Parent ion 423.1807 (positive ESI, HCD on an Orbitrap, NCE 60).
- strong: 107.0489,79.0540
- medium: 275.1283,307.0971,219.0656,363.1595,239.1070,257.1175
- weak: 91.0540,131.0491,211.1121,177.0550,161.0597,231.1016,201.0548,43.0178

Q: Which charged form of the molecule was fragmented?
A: [M+H]+
Q: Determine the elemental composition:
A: C25H26O6
Q: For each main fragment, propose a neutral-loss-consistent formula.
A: 307.0971 C19H15O4+; 275.1283 C16H19O4+; 79.0540 C6H7+
Q: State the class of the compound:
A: Organoheterocyclic compounds > Benzopyrans > 1-benzopyrans
Q: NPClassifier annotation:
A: Shikimates and Phenylpropanoids / Coumarins
Q: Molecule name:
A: 3-[(7S,8S)-5-hydroxy-2,2,7,8-tetramethyl-6-oxo-7,8-dihydropyrano[3,2-g]chromen-10-yl]-3-phenylpropanoic acid
Q: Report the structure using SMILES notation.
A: C1(=O)c2c(O)c3c(c(C(CC(=O)O)c4ccccc4)c2OC(C)C1C)OC(C)(C)C=C3
Q: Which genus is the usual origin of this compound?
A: Calophyllum
